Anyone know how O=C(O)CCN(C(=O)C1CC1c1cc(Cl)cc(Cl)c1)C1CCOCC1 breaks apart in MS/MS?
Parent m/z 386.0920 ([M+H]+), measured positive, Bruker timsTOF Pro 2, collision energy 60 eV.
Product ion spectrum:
mz: 84.045 | intensity: 3 | ann: C4H6NO+; mz: 115.055 | intensity: 100 | ann: C9H7+; mz: 143.050 | intensity: 3 | ann: C10H7O+; mz: 149.016 | intensity: 58 | ann: C9H6Cl+; mz: 150.024 | intensity: 95 | ann: C9H7Cl+; mz: 158.977 | intensity: 22 | ann: C7H5Cl2+; mz: 178.019 | intensity: 84; mz: 184.993 | intensity: 11 | ann: C9H7Cl2+
